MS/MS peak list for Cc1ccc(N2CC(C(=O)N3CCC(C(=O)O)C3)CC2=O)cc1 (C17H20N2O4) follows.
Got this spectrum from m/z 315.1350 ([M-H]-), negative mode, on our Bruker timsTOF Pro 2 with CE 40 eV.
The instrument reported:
- W (up to 5%): 82.030 [C4H4NO-]	106.065 [C7H8N-]
- M (5 to 30%): 70.030 [C3H4NO-]	114.057 [C5H8NO2-]
- S (over 30%): 98.024 [C4H4NO2-]	152.072 [C8H10NO2-]
